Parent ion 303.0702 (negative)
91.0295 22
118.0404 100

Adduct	[M-H]-
Formula	C14H10F2N4O2
Groups	amide, benzene ring, imidazole
Smiles	O=C(Nc1cccc(OC(F)F)c1)c1ccc2nccn2n1
Instrument	Orbitrap ID-X
Collision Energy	NCE 60
